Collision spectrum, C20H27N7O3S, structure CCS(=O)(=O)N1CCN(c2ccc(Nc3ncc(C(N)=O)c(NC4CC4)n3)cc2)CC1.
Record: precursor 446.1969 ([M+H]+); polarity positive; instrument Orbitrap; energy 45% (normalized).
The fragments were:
# >30%
294.1359 [C16H16N5O+]
# 5-30%
239.0932 [C13H11N4O+], 266.1405 [C15H16N5+], 281.1278, 308.1753, 311.1625 [C16H19N6O+], 336.1703
# <5%
268.1116 [C12H18N3O2S+], 321.1469 [C17H17N6O+], 353.1963, 401.1778, 429.1715 [C20H25N6O3S+]
